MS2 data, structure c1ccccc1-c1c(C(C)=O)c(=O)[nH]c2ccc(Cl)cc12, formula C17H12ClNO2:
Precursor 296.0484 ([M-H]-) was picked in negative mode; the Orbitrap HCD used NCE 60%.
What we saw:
  190.065 (2) <C14H8N->
  218.060 (13) <C15H8NO->
  226.042 (8) <C14H9ClN->
  250.042 (2) <C16H9ClN->
  254.037 (100) <C15H9ClNO->
  278.036 (2) <C17H9ClNO->
